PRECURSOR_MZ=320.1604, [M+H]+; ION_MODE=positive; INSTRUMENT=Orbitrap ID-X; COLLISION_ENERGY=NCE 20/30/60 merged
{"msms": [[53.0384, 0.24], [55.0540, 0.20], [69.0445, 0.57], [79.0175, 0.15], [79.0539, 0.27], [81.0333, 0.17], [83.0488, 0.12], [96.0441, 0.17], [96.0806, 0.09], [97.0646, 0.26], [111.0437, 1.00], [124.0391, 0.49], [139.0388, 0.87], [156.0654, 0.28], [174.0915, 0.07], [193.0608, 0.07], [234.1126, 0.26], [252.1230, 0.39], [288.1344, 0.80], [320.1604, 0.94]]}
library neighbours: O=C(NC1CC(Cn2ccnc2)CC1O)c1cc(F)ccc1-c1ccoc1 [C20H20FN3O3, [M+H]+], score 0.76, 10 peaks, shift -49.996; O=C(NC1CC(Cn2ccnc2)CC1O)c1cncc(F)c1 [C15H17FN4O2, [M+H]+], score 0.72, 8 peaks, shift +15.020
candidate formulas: C16H21N3O4 (-0.3 ppm), C8H23ClFN7O3 (-1.2 ppm), C9H21N9O2S (-2.4 ppm), C9H18FN9O3 (+4.6 ppm); 16 CHNOPSFCl formulas within 5 ppm
formula: C16H21N3O4
fragments: 288.1344 C15H18N3O3+, 252.1230 C13H18NO4+, 156.0654 C7H10NO3+, 139.0388 C7H7O3+, 124.0391 C6H6NO2+, 111.0437 C6H7O2+, 79.0539 C6H7+, 69.0445 C3H5N2+
smiles: COCc1ccc(C(=O)NC2CC(Cn3ccnc3)CC2O)o1
